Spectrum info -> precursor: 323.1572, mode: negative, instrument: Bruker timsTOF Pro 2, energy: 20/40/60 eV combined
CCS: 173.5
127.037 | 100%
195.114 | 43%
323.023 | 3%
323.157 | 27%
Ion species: [M-H]-
Candidate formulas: C12H23ClF2N6 (+1.2 ppm), C17H22F2N2O2 (-1.4 ppm), C13H29N2O3PS (+2.5 ppm), C12H20N8O3 (-4.2 ppm), C17H25FN2OS (-8.3 ppm); 32 CHNOPSFCl formulas within 10 ppm
Which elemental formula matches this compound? C17H22F2N2O2
Peak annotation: 195.114 C10H15N2O2-, 127.037 C7H5F2-
Compound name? 2-(3,4-difluorophenyl)-N-[(1R,2S)-2-(3-hydroxypyrrolidin-1-yl)cyclopentyl]acetamide
In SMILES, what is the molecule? O=C(Cc1ccc(F)c(F)c1)NC1CCCC1N1CCC(O)C1
